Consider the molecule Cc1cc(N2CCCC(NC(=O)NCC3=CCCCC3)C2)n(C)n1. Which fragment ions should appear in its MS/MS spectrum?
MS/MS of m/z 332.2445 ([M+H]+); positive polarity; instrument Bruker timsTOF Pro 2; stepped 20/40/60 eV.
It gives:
332.245 100 C18H30N5O+
221.140 74 C11H17N4O+
178.134 68 C10H16N3+
124.087 14 C6H10N3+
195.161 14 C10H19N4+
150.103 13 C8H12N3+
110.072 11 C5H8N3+
95.086 10 C7H11+
238.167 10 C11H20N5O+
122.073 9 C6H8N3+
163.111 5
206.116 4 C10H14N4O+
CCS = 187.0
